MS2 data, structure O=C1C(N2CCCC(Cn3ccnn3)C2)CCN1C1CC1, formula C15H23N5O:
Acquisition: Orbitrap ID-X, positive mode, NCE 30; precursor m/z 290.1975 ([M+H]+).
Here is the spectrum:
productMz:56.050, rel_int:0.13; productMz:70.065, rel_int:0.30; productMz:72.081, rel_int:0.09; productMz:82.065, rel_int:0.07; productMz:96.081, rel_int:0.15; productMz:97.089, rel_int:0.08; productMz:124.112, rel_int:0.32; productMz:125.108, rel_int:0.15; productMz:126.128, rel_int:0.10; productMz:139.123, rel_int:0.29; productMz:167.118, rel_int:1.00; productMz:193.145, rel_int:0.77; productMz:207.150, rel_int:0.10; productMz:219.150, rel_int:0.26; productMz:221.165, rel_int:0.91; productMz:290.198, rel_int:0.36
